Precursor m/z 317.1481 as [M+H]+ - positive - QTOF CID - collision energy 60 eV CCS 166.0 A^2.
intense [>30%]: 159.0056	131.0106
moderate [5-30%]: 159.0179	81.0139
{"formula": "C15H19F3N2O2", "name": "3-{[1-(2,3,4-trifluorobenzoyl)piperidin-4-yl]oxy}propan-1-amine", "smiles": "NCCCOC1CCN(C(=O)c2ccc(F)c(F)c2F)CC1"}
